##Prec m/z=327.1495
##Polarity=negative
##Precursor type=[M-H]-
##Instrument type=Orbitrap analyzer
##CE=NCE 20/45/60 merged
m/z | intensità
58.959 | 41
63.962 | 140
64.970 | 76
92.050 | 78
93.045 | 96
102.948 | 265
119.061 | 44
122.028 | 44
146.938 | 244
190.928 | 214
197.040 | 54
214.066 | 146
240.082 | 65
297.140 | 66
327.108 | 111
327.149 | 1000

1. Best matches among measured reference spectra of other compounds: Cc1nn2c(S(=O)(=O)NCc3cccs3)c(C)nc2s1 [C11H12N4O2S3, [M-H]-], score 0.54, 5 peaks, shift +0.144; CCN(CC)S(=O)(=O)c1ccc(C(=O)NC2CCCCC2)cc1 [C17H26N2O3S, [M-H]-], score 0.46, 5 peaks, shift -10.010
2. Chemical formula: C14H24N4O3S
3. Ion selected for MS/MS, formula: C14H23N4O3S-
4. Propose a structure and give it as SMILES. O=S(=O)(NC(C)C)c1cnccc1N1CCN(CCO)CC1
